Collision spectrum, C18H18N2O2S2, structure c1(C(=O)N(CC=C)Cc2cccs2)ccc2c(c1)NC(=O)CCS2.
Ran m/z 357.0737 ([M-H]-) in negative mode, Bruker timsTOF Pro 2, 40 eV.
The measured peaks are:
strong (>30%): 148.994 [C7H3NOS-] 177.025 [C9H7NOS-] 329.043 [C16H13N2O2S2-]
medium (5-30%): 176.018 [C9H6NOS-] 217.007 [C10H5N2O2S-] 231.023 [C11H7N2O2S-] 231.033 286.996 [C13H7N2O2S2-]
weak (<5%): 175.002 176.987 176.990 [C8H3NO2S-] 177.030 217.003 [C11H7NS2-] 303.066 [C15H15N2OS2-]
